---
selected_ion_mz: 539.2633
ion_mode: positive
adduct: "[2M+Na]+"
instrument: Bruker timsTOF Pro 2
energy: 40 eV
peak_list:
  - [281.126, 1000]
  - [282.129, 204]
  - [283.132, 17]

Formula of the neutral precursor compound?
C15H18N2O2
Top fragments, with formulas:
281.126 C15H18N2NaO2+
